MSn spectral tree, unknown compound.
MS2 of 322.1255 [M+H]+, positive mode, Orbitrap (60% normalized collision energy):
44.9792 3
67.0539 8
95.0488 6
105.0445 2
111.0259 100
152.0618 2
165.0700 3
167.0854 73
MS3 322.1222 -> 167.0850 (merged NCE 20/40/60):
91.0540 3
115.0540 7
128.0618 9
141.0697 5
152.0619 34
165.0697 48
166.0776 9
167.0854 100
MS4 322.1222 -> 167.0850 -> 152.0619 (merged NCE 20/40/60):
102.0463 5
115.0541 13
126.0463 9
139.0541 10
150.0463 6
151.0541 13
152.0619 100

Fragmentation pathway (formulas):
C20H20NOS+ -(C7H9NOS)-> C13H11+ -(CH3)-> C12H8+
1. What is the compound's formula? C20H19NOS
2. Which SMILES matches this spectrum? O=C(Cc1ccc(-c2ccccc2)cc1)NCCc1cccs1
3. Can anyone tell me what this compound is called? 2-[1,1'-biphenyl]-4-yl-N-[2-(2-thienyl)ethyl]acetamide
